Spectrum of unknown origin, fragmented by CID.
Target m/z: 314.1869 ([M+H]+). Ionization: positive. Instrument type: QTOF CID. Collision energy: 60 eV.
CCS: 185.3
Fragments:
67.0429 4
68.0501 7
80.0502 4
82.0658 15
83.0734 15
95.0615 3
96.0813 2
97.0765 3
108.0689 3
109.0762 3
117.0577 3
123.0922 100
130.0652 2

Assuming [M+H]+, what neutral mass results? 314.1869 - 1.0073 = 313.1796 Da.
Of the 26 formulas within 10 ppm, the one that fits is C18H23N3O2 (+1.9 ppm, RDBE 9).
Peak-by-peak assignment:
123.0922 C7H11N2+, loss of C11H13NO2
109.0762 C6H9N2+, loss of C12H15NO2
83.0734 C5H9N+, loss of C13H15N2O2
82.0658 C5H8N+, loss of C13H16N2O2
80.0502 C5H6N+, loss of C13H18N2O2
68.0501 C4H6N+, loss of C14H18N2O2
67.0429 C4H5N+, loss of C14H19N2O2
Fragmentation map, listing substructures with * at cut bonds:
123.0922 *C(C)c1c(C)n[nH]c1C
Name: 2-(3,5-dimethyl-1H-pyrazol-4-yl)-1-(3-methoxy-3-phenylazetidin-1-yl)propan-1-one; Formula: C18H23N3O2; SMILES: COC1(c2ccccc2)CN(C(=O)C(C)c2c(C)n[nH]c2C)C1
